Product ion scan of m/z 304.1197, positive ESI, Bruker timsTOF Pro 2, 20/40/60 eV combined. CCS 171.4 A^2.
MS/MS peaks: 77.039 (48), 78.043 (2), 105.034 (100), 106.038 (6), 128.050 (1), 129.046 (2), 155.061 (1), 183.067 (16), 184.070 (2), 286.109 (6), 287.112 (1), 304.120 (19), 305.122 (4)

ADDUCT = [M+H]+
FORMULA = C17H13N5O
SMILES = O=C(NCc1nc2c3ccccc3ncn2n1)c1ccccc1
